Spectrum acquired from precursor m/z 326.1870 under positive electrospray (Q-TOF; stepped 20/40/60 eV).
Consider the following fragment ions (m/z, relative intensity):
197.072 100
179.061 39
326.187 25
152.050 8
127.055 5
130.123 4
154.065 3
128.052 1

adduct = [M+H]+
neutral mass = 325.1790
precursor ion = C19H24N3O2+
fragments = 197.072 C12H9N2O+, 179.061 C12H7N2+, 154.065 C11H8N+, 152.050 C11H6N+, 130.123 C7H16NO+
formula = C19H23N3O2
rdbe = 10
groups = urea; benzene ring; pyridine; morpholine
smiles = O=C(Nc1cccnc1-c1ccccc1)N1CC(C)OC(C)(C)C1
